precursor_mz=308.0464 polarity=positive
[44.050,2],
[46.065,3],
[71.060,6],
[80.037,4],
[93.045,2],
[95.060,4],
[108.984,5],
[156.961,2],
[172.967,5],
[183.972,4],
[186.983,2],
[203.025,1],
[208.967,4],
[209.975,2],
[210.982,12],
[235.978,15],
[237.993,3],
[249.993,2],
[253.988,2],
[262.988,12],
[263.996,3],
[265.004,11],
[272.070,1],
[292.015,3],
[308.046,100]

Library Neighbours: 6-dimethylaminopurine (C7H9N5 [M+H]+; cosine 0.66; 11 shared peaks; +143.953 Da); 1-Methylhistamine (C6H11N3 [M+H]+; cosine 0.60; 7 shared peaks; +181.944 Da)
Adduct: [M+H]+
Neutral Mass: 307.0392
Formula: C13H11Cl2N5
Precursor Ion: C13H12Cl2N5+
Fragments: 265.004 C11H7Cl2N4+; 262.988 C11H5Cl2N4+; 108.984 C6H2Cl+
Rdbe: 10
Groups: benzene ring; pyrazole; pyrimidine; aryl chloride
Smiles: CN(C)c1ncnc2c1cnn2-c1ccc(Cl)c(Cl)c1
Instrument: Orbitrap ID-X, MSn scans merged into one pseudo-MS2
Collision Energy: merged NCE 20/40/60
